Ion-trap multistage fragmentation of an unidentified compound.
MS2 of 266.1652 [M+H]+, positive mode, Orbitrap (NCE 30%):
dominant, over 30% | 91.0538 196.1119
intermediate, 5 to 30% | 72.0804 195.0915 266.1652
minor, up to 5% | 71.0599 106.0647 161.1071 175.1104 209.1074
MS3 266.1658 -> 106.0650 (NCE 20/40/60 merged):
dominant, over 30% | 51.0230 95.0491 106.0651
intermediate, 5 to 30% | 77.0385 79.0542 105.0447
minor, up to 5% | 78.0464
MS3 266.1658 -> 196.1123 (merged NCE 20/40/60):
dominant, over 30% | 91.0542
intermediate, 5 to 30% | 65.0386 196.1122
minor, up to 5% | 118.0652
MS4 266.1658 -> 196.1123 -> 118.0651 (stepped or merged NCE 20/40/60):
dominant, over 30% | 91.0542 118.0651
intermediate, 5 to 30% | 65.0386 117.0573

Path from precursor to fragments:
C17H20N3+ -(C10H12N2)-> C7H8N+
C17H20N3+ -(C3H6N2)-> C14H14N+ -(C6H6)-> C8H8N+
Formula: C17H19N3
Smiles: c1cccc(CN(CC2=NCCN2)c2ccccc2)c1
Name: antazoline
